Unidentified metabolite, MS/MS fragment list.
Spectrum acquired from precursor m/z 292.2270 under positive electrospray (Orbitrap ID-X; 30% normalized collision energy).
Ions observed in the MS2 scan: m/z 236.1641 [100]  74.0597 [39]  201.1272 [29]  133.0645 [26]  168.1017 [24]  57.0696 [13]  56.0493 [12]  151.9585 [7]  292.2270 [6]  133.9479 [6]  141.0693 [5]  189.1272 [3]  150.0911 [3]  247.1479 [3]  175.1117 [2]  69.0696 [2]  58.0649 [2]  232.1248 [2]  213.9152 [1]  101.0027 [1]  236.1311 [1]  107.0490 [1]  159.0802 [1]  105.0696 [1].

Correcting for [M+H]+, the parent compound comes out at 292.2270 - 1.0073 = 291.2197 Da.
Even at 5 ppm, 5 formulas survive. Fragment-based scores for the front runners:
C18H29NO2 -0.4 ppm, 80%
C13H30ClN5 +2.6 ppm, 22%
C15H30FNO3 -4.3 ppm, 24%
C11H26FN7O +4.9 ppm, 36%
For C18H29NO2, m/z 168.1017 corresponds to C9H14NO2+; C11H26FN7O offers no such fragment.
C18H29NO2 is favoured by the fragmentation data (-0.4 ppm; RDBE 5).
Fragments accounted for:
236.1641 C14H22NO2+, loss of butene (C4H8)
201.1272 C14H17O+, loss of C4H13NO
168.1017 C9H14NO2+, loss of C9H16
133.0645 C9H9O+, loss of C9H21NO
74.0597 C3H8NO+, loss of C15H22O
Chemical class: Phenol ethers
Conclusion: penbutolol, C18H29NO2, c1(C2CCCC2)ccccc1OCC(O)CNC(C)(C)C.
Because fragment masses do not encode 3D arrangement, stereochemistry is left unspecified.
